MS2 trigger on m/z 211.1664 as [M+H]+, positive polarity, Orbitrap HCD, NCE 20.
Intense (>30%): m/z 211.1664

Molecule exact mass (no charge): 210.1593. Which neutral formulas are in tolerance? C9H18N6 (-0.8 ppm), C11H21F3 (-2.0 ppm). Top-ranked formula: C9H18N6.
